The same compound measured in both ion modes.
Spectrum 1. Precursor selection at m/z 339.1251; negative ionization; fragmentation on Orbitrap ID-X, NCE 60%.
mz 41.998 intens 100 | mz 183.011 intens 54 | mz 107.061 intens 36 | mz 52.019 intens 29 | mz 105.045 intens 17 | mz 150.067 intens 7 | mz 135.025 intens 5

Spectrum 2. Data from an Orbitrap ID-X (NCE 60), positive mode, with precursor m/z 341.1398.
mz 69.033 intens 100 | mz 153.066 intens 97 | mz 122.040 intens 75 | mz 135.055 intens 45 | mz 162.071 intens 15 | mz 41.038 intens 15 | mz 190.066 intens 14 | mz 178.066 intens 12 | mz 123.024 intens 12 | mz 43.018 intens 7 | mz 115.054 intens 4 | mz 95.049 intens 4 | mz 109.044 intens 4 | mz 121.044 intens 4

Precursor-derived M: 340.1324 from 339.1251 as [M-H]-, 340.1325 from 341.1398 as [M+H]+.
Formula: C18H17FN4O2
Fragments: from the [M-H]- precursor, 150.067 C7H8N3O-; 107.061 C6H7N2-; 105.045 C6H5N2-; 52.019 C3H2N-; 41.998 CNO-
Smiles: O=C(NCCc1coc(-c2ccc(F)cc2)n1)c1n[nH]c2c1CCC2
